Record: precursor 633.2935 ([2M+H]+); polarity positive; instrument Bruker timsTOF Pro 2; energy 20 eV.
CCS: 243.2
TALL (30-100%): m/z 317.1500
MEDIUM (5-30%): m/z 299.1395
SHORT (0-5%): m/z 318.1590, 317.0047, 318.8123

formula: C17H20N2O4
fragments: 317.1500 C17H21N2O4+, 299.1395 C17H19N2O3+
groups: carboxylic acid; amide; benzene ring
smiles: CCC(NC(=O)Cc1ccc(C(=O)O)cc1)c1c(C)noc1C
